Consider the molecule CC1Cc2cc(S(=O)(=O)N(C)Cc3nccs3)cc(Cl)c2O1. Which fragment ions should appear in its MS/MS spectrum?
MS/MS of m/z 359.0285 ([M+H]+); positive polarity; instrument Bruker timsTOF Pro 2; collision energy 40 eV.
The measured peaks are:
strong (>30%): 98.007 167.026
medium (5-30%): 103.055 183.021 230.988
weak (<5%): 127.033 131.050 132.057 139.031 195.032 266.041
